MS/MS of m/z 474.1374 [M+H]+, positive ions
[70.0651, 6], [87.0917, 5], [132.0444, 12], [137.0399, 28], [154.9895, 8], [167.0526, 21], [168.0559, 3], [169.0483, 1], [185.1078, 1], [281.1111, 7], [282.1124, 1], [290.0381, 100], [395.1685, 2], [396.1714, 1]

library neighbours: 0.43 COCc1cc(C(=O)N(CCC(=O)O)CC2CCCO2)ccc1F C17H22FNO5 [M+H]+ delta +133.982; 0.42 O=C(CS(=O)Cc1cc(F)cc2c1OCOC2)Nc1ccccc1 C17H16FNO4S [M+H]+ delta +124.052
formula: C27H21ClFN3O2
fragments: 290.0381 C15H10ClFNO2+; 137.0399 C8H6FO+; 132.0444 C8H6NO+
class: Benzenoids > Benzene and substituted derivatives > Anilides
name: Lixivaptan
smiles: Cc1ccc(F)cc1C(=O)Nc1ccc(C(=O)N2Cc3cccn3Cc3ccccc32)c(Cl)c1
instrument: Orbitrap ID-X
collision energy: NCE 30
